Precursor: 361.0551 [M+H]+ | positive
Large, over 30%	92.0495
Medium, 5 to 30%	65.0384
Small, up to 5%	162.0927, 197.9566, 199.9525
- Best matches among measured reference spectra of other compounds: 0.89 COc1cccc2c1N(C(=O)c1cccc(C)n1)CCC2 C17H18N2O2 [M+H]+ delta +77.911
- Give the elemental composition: C17H17BrN2O2
- Annotate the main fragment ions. 92.0495 C6H6N+; 65.0384 C5H5+
- What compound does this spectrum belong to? 7-bromo-2,2-dimethyl-4-(6-methylpyridine-2-carbonyl)-3,4-dihydro-2H-1,4-benzoxazine
- Enter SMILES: Cc1cccc(C(=O)N2CC(C)(C)Oc3cc(Br)ccc32)n1
- MS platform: Bruker timsTOF Pro 2
- Collision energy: 60 eV
- Collision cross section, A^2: 178.7
